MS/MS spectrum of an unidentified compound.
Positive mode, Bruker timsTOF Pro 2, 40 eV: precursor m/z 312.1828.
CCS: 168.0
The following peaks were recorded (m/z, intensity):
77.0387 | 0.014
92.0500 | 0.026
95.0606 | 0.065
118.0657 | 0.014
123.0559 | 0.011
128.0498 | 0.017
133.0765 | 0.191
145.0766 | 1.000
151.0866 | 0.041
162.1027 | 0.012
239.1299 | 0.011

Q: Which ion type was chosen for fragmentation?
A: [M+H]+
Q: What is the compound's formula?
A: C17H21N5O
Q: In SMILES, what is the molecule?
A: Cn1nccc1C1OCCC1NCc1nc2ccccc2n1C
